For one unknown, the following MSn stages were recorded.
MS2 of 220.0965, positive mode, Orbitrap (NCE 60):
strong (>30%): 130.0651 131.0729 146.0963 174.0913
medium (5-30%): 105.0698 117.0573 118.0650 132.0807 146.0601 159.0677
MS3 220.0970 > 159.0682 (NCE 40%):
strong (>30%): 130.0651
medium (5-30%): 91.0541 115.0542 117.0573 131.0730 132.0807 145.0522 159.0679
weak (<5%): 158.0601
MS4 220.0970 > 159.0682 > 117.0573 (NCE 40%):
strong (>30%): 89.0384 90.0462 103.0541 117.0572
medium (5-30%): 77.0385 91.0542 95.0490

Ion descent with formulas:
C12H14NO3+ -(C2H5O2)-> C10H9NO+ -(C2H2O)-> C8H7N+
ADDUCT	[M+H]+
FORMULA	C12H13NO3
SMILES	CN1C(=O)CC(C)(C(=O)O)c2ccccc21
